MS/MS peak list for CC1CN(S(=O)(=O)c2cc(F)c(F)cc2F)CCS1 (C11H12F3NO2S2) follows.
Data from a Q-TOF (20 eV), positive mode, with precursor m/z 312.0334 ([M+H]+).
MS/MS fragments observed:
312.0339; 999
254.9762; 197
252.0302; 356
194.9728; 275
117.0610; 921
116.0535; 726
101.0421; 284
88.0217; 364
CCS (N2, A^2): 157.1
